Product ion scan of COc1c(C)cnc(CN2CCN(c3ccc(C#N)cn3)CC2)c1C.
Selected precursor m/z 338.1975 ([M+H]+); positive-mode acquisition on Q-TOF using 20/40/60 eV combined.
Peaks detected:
strong (>30%): 338.200 [C19H24N5O+]
medium (5-30%): 193.135 [C11H17N2O+] 172.088 [C10H10N3+] 150.092 [C9H12NO+] 146.072 [C8H8N3+] 120.081 [C8H10N+] 93.070 77.039
weak (<5%): 103.030 [C6H3N2+] 91.055 [C7H7+]
CCS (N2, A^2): 191.2
